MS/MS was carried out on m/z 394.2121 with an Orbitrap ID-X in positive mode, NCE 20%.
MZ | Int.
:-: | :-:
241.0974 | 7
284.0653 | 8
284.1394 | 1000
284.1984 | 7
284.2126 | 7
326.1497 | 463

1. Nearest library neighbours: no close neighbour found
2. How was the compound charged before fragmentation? [M+H]+
3. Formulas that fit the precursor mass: C13H25F2N9O3 (0.0 ppm), C23H27N3O3 (-1.1 ppm), C17H28N7O2P (+1.6 ppm); 31 CHNOPSFCl formulas within 5 ppm
4. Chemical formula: C23H27N3O3
5. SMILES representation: CC(=O)c1ccc(N2CCN(C(=O)c3ccnc(OC4CCCC4)c3)CC2)cc1
